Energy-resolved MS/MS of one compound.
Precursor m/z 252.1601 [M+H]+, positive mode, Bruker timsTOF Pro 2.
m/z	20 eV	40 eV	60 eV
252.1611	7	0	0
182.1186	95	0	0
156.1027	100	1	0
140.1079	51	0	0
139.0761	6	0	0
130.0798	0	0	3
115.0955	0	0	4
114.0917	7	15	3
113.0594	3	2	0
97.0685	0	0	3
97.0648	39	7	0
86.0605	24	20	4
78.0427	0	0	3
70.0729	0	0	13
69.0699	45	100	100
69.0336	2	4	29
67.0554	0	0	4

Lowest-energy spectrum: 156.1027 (C8H14NO2+) on top. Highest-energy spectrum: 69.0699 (C5H9+) on top.
Candidate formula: C14H21NO3. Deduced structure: C#CCCOC(=O)CC(C)NC(=O)C1CCCC1.
